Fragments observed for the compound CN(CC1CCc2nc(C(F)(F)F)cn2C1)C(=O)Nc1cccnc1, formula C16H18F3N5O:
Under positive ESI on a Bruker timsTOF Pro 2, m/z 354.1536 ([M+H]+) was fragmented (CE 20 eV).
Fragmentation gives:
# 30-100%
334.148 [C16H18F2N5O+]; 354.154 [C16H19F3N5O+]
# 5-30%
121.041 [C6H5N2O+]; 234.121 [C10H15F3N3+]; 314.141 [C16H17FN5O+]
# 0-5%
214.116
